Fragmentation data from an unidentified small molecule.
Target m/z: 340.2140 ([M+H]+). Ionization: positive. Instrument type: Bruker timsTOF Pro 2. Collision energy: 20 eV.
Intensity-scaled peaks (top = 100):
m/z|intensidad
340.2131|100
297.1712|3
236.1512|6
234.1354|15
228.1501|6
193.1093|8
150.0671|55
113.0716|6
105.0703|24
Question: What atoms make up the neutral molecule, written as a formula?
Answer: C19H25N5O
Question: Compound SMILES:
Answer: Cc1ccccc1CN1CCN(C(=O)c2cnc(N(C)C)cn2)CC1
